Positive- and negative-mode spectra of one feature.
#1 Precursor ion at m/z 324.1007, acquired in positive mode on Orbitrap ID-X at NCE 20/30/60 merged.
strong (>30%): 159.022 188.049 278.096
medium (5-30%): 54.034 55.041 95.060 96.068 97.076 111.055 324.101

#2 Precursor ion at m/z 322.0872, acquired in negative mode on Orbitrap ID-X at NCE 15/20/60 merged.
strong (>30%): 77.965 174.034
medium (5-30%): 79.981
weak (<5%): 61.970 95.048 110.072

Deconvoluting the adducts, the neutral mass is 323.0934 from 324.1007 as [M+H]+, 323.0945 from 322.0872 as [M-H]-.
FORMULA	C14H17N3O4S
FRAGMENTS	from the [M-H]- precursor, 174.034 C5H8N3O2S-, 79.981 H2NO2S-, 77.965 NO2S-
SMILES	Cc1cnn(C)c1S(=O)(=O)NCC(C(=O)O)c1ccccc1
